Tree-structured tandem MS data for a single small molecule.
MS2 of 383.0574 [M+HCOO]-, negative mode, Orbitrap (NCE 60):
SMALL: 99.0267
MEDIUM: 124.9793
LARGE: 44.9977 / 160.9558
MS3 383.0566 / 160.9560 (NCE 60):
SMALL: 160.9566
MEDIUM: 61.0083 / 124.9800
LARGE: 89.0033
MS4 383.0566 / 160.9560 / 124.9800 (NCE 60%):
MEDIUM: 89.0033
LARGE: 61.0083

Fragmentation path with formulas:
C17H17Cl2N2O4-, minus C11H14N2O3 gives C6H3Cl2O-, minus ClH gives C6H2ClO-
{"formula": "C16H16Cl2N2O2", "smiles": "c1(CNC(=O)CCCOc2ccc(Cl)cc2Cl)ccncc1"}
